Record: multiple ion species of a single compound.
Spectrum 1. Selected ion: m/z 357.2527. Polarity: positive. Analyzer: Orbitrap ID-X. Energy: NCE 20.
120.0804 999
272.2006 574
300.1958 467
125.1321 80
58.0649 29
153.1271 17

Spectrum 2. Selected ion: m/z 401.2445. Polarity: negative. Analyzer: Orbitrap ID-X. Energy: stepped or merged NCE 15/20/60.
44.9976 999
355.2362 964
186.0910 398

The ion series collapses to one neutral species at 356.2454 from 357.2527 as [M+H]+, 356.2463 from 401.2445 as [M+HCOO]-.
FORMULA: C22H32N2O2
SMILES: CC(C)C1CCC(C(=O)NC(Cc2ccccc2)C(=O)NC2CC2)CC1
